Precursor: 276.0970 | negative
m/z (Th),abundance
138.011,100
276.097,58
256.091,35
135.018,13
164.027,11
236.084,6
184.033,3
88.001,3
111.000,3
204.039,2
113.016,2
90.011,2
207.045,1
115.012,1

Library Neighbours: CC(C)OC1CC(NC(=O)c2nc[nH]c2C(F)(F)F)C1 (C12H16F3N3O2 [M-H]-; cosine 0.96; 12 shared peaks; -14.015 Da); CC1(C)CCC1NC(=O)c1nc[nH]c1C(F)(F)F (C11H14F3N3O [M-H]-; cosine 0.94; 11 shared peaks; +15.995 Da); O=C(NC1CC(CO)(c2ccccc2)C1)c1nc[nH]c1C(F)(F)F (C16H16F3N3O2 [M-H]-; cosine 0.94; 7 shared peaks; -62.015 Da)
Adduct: [M-H]-
Formula: C11H14F3N3O2
Neutral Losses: FH (hydrogen fluoride) to 256.091
Smiles: CCOC1CC(NC(=O)c2nc[nH]c2C(F)(F)F)C1
Instrument: Bruker timsTOF Pro 2
Collision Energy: stepped 20/40/60 eV
Ccs: 164.0
